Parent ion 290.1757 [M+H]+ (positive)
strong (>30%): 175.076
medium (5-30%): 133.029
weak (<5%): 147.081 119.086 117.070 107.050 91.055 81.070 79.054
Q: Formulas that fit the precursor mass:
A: C10H23N7OS (-0.2 ppm), C14H24FNO4 (-1.8 ppm), C17H23NO3 (+2.2 ppm), C11H24N5O2P (+5.7 ppm), C10H20FN7O2 (+7.5 ppm); 11 CHNOPSFCl formulas within 10 ppm
Q: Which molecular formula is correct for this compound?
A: C17H23NO3
Q: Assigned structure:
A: CC1(C)Cc2cc(C(=O)NC3CCC(CO)C3)ccc2O1
Q: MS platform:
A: Bruker timsTOF Pro 2
Q: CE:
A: 40 eV
Q: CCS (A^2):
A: 175.0
